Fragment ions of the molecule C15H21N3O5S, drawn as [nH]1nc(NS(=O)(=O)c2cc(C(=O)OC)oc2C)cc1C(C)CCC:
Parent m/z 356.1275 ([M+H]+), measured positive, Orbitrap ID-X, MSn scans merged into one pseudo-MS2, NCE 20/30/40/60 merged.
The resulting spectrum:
strong (>30%): 96.056 110.071 111.079
medium (5-30%): 153.126 52.018 97.063 356.127 80.049 68.049 67.042 56.049 43.018 83.049 42.034 83.060 93.045
